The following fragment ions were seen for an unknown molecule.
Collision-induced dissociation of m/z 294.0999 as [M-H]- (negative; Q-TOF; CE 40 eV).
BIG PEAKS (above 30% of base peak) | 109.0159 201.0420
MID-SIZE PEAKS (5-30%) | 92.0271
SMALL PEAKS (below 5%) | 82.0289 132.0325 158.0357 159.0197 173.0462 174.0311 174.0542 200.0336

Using [M-H]-, the arithmetic 294.0999 + 1.0073 gives 295.1072 Da for M.
30 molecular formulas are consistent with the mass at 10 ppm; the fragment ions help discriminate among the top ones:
C15H13N5O2 +0.9 ppm, 100%
C12H14FN5O3 -3.0 ppm, 100%
C10H14ClN9 +3.8 ppm, 100%
C13H18N3O3P -4.7 ppm, 100%
Peak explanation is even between C15H13N5O2 and C10H14ClN9. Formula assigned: C15H13N5O2 (+0.9 ppm, RDBE 12).
Diagnostic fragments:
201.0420 C9H5N4O2-, loss of C6H7N
173.0462 C8H5N4O-, loss of C7H7NO
109.0159 C3HN4O-, loss of C12H11NO
Give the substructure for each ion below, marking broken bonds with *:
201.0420 *Oc1cccc(C(=O)Nc2nnc[nH]2)c1
109.0159 *C(=O)Nc1nnc[nH]1
With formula C15H13N5O2, the structure that explains the spectrum is O=C(Nc1nnc[nH]1)c1cccc(OCc2cccnc2)c1.
